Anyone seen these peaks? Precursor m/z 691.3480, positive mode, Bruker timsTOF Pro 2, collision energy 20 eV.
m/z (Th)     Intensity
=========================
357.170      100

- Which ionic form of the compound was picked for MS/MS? [2M+Na]+
- What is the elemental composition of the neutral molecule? C20H22N4O
